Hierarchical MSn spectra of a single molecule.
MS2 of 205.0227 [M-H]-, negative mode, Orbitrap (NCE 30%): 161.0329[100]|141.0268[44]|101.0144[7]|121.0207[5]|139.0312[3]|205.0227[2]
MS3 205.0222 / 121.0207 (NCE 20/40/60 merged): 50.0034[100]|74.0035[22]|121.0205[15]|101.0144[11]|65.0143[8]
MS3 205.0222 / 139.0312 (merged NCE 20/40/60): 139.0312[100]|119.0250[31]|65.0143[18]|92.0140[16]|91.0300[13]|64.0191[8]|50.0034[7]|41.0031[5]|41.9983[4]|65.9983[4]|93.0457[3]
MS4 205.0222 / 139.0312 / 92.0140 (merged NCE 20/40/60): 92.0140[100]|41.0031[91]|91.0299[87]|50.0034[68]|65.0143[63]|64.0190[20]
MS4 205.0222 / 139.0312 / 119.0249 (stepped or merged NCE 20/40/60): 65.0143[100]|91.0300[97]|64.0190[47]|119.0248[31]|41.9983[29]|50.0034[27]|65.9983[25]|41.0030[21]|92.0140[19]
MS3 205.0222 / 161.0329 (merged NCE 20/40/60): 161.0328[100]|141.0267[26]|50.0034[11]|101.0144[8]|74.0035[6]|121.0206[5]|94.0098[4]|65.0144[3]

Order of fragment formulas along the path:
C7H4F3N2O2-, minus CH2F2O2 gives C6H2FN2-
C7H4F3N2O2-, minus CF2O gives C6H4FN2O-, minus CH2FN gives C5H2NO-
C7H4F3N2O2-, minus CF2O gives C6H4FN2O-, minus FH gives C6H3N2O-
C7H4F3N2O2-, minus CO2 gives C6H4F3N2-
Question: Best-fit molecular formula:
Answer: C7H5F3N2O2
Question: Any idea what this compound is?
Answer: 3-Amino-6-(trifluoromethyl)picolinic acid
Question: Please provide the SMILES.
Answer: Nc1ccc(C(F)(F)F)nc1C(=O)O
